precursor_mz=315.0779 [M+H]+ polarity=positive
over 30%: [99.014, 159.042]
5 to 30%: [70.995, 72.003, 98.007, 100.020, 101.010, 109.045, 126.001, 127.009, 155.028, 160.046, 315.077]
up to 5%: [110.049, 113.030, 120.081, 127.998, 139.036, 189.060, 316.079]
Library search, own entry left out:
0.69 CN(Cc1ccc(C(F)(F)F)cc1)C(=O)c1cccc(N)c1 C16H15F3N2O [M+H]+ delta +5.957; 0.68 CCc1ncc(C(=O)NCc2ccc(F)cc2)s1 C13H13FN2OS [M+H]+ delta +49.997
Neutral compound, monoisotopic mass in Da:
314.0701
What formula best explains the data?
C14H13F3N2OS
SMILES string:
Cc1ncsc1C(=O)N(C)C(c1ccccc1)C(F)(F)F
Chemical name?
N,4-dimethyl-N-(2,2,2-trifluoro-1-phenylethyl)-1,3-thiazole-5-carboxamide
MS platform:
Bruker timsTOF Pro 2
Energy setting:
40 eV
CCS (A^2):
166.6
